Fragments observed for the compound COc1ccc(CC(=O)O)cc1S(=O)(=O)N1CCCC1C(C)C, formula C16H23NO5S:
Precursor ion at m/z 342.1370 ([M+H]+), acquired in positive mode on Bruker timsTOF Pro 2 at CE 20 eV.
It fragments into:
[342.138, 94][C16H24NO5S+] [258.043, 29][C10H12NO5S+] [246.044, 12][C9H12NO5S+] [231.014, 7] [229.017, 100][C9H9O5S+] [213.022, 6][C9H9O4S+] [181.050, 5] [112.112, 5][C7H14N+] [97.102, 37][C7H13+].
Ion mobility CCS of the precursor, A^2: 173.4
